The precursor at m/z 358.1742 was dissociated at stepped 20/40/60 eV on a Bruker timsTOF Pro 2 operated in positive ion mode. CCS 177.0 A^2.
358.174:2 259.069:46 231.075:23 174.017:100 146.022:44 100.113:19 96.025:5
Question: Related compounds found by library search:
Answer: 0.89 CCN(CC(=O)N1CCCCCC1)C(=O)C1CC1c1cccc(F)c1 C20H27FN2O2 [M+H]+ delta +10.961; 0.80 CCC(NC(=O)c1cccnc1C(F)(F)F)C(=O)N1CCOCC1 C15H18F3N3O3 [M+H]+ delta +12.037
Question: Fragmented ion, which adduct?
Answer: [M+H]+
Question: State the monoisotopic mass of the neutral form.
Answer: 357.1664
Question: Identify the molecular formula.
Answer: C17H22F3N3O2
Question: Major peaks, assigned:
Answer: 259.069 C11H10F3N2O2+, 231.075 C10H10F3N2O+, 174.017 C7H3F3NO+, 146.022 C6H3F3N+, 100.113 C6H14N+
Question: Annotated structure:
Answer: CCN(CC(=O)N1CCCCCC1)C(=O)c1cccnc1C(F)(F)F
